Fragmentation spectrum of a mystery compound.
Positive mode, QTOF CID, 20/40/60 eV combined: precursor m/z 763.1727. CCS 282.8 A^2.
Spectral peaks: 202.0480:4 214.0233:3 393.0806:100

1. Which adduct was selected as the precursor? [2M+Na]+
2. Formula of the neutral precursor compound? C17H14N4O6
3. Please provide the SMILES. COc1ccc(-c2nonc2NC(=O)c2cccc([N+](=O)[O-])c2)cc1OC
